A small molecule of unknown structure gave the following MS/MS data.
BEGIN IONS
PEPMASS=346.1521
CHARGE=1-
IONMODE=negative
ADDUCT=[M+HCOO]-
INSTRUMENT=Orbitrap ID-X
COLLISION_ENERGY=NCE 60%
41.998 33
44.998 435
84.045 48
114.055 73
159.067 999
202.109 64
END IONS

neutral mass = 301.1539
precursor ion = C16H20N5O4-
formula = C15H19N5O2
smiles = O=C(NCCNc1cc(-n2cccc2)ncn1)C1CCCO1
